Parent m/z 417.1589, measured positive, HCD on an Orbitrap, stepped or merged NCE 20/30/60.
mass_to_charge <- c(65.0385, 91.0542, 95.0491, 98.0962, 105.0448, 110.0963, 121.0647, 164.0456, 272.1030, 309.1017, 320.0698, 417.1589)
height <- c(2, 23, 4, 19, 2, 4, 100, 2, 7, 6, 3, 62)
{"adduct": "[M+H]+", "neutral_mass": "416.1518", "diagnostic_ions": "91.0542 = benzyl/tropylium", "formula": "C20H24N4O4S", "smiles": "COc1cccc(Cn2nc3ccc(S(=O)(=O)N4CCC(C)CC4)cn3c2=O)c1"}
